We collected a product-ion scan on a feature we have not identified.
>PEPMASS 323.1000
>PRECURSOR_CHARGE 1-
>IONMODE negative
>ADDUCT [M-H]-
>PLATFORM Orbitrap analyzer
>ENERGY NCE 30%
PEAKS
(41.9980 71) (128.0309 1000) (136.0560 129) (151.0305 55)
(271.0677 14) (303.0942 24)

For [M-H]- the neutral molecule weighs 323.1000 + 1.0073 = 324.1073.
Of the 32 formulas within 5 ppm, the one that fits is C16H15F3N2O2 (-4.0 ppm, RDBE 9).
Explaining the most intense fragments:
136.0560 C8H7FN-, loss of C8H7F2NO2
128.0309 C6H4F2N-, loss of C10H10FNO2
41.9980 CNO-, loss of C15H14F3NO; cyanate
Rough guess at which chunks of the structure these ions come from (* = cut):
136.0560 *NCC(*)c1cccc(F)c1
128.0309 *Nc1c(F)cccc1F
Identified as Fc1cccc(F)c1NC(=O)NCC(OC)c1cccc(F)c1 (molecular formula C16H15F3N2O2).
